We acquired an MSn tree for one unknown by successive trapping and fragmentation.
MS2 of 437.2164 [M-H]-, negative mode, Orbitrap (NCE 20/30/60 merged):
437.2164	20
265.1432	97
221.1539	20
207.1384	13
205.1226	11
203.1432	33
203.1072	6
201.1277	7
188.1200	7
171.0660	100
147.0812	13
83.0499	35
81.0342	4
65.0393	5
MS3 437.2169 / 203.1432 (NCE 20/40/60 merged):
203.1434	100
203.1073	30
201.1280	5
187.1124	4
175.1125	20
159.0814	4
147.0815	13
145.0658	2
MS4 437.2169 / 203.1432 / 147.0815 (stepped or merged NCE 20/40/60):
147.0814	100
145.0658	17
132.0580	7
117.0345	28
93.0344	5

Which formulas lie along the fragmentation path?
C23H33O8-, minus C9H14O7 gives C14H19O-, minus C4H8 gives C10H11O-
Formula:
C23H34O8
Tentative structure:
CC(O)C(O)C=CC=CC(=O)OC1C=C(C(=O)O)C(O)(CO)C2(C)CCCC(C)(C)C12
